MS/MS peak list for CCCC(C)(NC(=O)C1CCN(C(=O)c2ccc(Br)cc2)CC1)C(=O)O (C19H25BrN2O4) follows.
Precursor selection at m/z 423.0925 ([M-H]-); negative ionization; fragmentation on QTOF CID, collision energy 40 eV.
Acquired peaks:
S (over 30%): 78.919 / 130.088 / 197.956
M (5 to 30%): 154.949 / 266.018 / 423.093
W (up to 5%): 180.139 / 379.102
